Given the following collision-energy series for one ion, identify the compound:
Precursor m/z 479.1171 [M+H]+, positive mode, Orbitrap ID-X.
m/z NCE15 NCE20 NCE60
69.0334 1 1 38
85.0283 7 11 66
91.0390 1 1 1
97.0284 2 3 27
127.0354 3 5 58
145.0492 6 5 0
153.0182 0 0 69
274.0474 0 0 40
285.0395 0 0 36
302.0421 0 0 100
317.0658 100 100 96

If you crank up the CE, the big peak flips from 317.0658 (C16H13O7+) to 302.0421 (C15H10O7+).
{"fragments": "317.0658 C16H13O7+; 302.0421 C15H10O7+; 285.0395 C15H9O6+; 274.0474 C14H10O6+; 153.0182 C7H5O4+; 97.0284 C5H5O2+; 85.0283 C4H5O2+; 69.0334 C4H5O+", "formula": "C22H22O12", "smiles": "COc1cc(-c2oc3cc(O)cc(O)c3c(=O)c2OC2OC(CO)C(O)C(O)C2O)ccc1O", "name": "isorhamnetin-3-O-glucoside"}
